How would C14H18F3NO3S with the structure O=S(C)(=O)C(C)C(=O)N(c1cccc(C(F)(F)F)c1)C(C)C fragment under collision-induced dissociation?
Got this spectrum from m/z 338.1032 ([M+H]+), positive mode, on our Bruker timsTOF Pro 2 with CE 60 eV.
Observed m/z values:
62.990(30) "CH3OS+"
77.039(7)
78.985(69) "CH3O2S+"
93.058(45) "C6H7N+"
142.047(57) "C7H6F2N+"
145.027(41) "C7H4F3+"
159.043(10)
161.045(13)
162.053(99) "C7H7F3N+"
188.069(24) "C9H9F3N+"
198.053(100) "C10H7F3N+"
216.064(7)
CCS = 167.9
